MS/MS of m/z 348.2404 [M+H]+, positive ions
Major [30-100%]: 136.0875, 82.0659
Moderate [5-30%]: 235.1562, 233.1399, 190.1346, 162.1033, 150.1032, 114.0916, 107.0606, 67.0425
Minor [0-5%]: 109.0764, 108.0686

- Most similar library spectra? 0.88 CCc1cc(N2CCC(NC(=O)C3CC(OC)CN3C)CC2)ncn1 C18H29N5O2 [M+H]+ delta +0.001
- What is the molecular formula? C18H29N5O2
- The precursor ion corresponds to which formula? C18H30N5O2+
- Which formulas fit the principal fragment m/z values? 235.1562 C12H19N4O+; 233.1399 C12H17N4O+; 190.1346 C11H16N3+; 162.1033 C9H12N3+; 150.1032 C8H12N3+; 136.0875 C7H10N3+; 114.0916 C6H12NO+; 82.0659 C5H8N+
- What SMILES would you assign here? COC1CC(C(=O)NC2CCN(c3cc(C)nc(C)n3)CC2)N(C)C1
- Instrument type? Bruker timsTOF Pro 2
- Collision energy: 60 eV
- CCS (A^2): 191.4
